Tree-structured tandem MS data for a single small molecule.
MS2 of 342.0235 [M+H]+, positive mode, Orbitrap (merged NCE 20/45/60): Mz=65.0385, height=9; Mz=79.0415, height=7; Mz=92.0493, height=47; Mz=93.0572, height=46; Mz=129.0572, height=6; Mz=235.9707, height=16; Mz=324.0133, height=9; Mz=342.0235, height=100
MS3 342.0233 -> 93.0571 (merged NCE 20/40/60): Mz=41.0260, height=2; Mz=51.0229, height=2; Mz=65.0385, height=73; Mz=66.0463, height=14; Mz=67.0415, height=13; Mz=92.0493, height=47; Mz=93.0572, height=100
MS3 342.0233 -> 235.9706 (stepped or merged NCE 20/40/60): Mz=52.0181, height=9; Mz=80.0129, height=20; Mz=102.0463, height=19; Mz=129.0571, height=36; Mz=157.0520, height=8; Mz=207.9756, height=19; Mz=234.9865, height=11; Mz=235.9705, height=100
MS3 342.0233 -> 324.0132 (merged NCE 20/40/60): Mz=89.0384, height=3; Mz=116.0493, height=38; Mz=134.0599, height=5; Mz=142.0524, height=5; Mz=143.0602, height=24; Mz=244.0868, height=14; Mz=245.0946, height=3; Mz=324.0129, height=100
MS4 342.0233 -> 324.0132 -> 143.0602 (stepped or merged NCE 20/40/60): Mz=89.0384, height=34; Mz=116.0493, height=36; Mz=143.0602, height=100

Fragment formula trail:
C16H13BrN3O+ -(C10H6BrN2O)-> C6H7N+
C16H13BrN3O+ -(H2O)-> C16H11BrN3+ -(C7H4BrN)-> C9H7N2+
formula: C16H12BrN3O
smiles: c1(-c2ccc(=O)n(Cc3cccnc3)n2)cccc(Br)c1
